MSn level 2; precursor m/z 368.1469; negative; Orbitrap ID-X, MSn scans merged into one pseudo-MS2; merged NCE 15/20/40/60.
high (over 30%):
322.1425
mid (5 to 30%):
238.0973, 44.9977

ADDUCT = [M+HCOO]-
PRECURSOR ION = C17H18N7O3-
NEUTRAL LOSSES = CH2O2 (formic acid from the adduct) to 322.1425
FORMULA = C16H17N7O
SMILES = O=C1NCCC1n1cc(Nc2nccn3nc(C4CC4)cc23)cn1
